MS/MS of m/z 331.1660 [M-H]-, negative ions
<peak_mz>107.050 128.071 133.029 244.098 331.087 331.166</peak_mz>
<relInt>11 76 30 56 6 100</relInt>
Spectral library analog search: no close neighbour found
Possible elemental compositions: C18H24N2O4 (-1.0 ppm), C9H26FN6O4P (-1.3 ppm), C10H26ClFN6O3 (-1.9 ppm), C19H25FN2S (+3.1 ppm), C17H27F2O2P (+4.8 ppm); 20 CHNOPSFCl formulas within 5 ppm
Formula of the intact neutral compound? C18H24N2O4
Which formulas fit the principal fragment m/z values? 244.098 C14H14NO3-, 133.029 C8H5O2-, 128.071 C6H10NO2-, 107.050 C7H7O-
What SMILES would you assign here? O=C(Cc1cccc(O)c1)N1CCC(C(=O)N2CCOCC2)CC1
MS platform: Orbitrap ID-X
Which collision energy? merged NCE 20/45/60
